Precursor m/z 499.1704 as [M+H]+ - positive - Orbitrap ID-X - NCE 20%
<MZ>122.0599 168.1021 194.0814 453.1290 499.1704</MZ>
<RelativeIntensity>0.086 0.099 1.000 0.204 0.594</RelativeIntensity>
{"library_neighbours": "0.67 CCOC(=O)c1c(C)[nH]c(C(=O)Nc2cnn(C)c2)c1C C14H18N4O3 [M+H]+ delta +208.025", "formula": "C24H21F3N6O3", "smiles": "CCOCCn1cc(C(=O)Nc2ccc(-n3nc(-c4cccnc4)cc3C(F)(F)F)cn2)ccc1=O"}
